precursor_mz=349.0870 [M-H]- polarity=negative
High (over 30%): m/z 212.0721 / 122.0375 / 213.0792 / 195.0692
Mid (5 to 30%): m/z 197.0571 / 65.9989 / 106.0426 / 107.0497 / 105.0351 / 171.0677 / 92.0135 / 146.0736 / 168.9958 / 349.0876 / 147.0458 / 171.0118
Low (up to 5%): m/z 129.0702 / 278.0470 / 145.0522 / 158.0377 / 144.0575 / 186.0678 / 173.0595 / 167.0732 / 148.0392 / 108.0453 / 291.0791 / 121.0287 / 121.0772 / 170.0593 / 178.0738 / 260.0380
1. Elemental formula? C16H18N2O5S
2. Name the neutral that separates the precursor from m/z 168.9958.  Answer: C9H12N2O2
3. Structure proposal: CNC(=O)COc1cccc(NS(=O)(=O)c2cc(C)ccc2O)c1
4. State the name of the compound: 2-[3-(2-hydroxy-5-methylbenzenesulfonamido)phenoxy]-N-methylacetamide
5. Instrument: Bruker timsTOF Pro 2
6. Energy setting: 40 eV
7. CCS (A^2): 179.6
